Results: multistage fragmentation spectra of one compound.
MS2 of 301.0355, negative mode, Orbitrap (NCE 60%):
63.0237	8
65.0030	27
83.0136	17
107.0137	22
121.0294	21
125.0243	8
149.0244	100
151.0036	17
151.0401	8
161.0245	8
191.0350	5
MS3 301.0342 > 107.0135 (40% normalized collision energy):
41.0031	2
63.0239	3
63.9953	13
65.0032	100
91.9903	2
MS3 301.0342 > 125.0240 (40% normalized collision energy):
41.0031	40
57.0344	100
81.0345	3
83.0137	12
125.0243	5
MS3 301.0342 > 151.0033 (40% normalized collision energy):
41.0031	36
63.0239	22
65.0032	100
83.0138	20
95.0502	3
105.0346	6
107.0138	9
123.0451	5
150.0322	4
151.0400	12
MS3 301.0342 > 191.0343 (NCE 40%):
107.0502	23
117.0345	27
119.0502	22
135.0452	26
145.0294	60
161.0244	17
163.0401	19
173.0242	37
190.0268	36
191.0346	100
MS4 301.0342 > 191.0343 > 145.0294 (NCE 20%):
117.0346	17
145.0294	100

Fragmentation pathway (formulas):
C15H9O7- -(C9H6O5)-> C6H3O2-
C15H9O7- -(C9H4O4)-> C6H5O3-
C15H9O7- -(C8H6O3)-> C7H3O4-
Q: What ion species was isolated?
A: [M-H]-
Q: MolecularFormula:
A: C15H10O7
Q: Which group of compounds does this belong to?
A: Phenylpropanoids and polyketides > Aurone flavonoids
Q: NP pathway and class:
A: Shikimates and Phenylpropanoids / Flavonoids / Aurones
Q: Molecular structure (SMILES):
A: O=C1C(=Cc2cc(O)c(O)c(O)c2)Oc2cc(O)cc(O)c21
Q: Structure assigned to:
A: Bracteatin
